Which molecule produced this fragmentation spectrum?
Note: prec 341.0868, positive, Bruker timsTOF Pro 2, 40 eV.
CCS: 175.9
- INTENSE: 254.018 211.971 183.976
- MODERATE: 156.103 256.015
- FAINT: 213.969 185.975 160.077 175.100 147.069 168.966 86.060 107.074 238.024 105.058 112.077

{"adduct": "[M+H]+", "formula": "C15H21BrN2O2", "smiles": "Cc1cc(Br)ccc1NC(=O)CCCN1CCOCC1"}
